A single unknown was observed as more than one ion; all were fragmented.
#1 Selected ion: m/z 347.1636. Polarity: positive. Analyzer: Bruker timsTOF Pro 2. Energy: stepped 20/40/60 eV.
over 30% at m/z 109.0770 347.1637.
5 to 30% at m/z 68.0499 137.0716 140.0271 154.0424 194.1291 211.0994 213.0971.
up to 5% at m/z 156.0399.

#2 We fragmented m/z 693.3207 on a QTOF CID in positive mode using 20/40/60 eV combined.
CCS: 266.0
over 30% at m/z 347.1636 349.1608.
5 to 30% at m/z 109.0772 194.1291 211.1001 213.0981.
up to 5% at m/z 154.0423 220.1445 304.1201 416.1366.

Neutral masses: 346.1563 from 347.1636 as [M+H]+; 346.1567 from 693.3207 as [2M+H]+.
formula: C18H23ClN4O
fragments: from the [2M+H]+ precursor, 347.1636 C18H24ClN4O+, 211.1001 C11H16ClN2+, 194.1291 C10H16N3O+, 154.0423 C8H9ClN+, 109.0772 C6H9N2+
smiles: Cc1n[nH]c(C)c1CC(=O)N1CCCN(c2ccccc2Cl)CC1
name: 1-[4-(2-chlorophenyl)-1,4-diazepan-1-yl]-2-(3,5-dimethyl-1H-pyrazol-4-yl)ethan-1-one
